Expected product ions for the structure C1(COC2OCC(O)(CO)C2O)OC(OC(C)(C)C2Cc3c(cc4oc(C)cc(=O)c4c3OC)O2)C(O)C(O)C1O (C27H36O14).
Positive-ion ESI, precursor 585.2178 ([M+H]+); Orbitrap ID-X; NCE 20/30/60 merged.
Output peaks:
69.033 4 C4H5O+
85.028 4 C4H5O2+
203.070 12 C12H11O3+
205.049 4 C11H9O4+
216.042 16 C12H8O4+
217.050 5 C12H9O4+
219.065 18 C12H11O4+
231.065 34 C13H11O4+
241.086 5 C15H13O3+
243.065 21 C14H11O4+
245.117 6 C15H17O3+
258.089 5 C15H14O4+
273.112 37 C16H17O4+
291.123 63 C16H19O5+
453.175 100 C22H29O10+
585.218 12 C27H37O14+
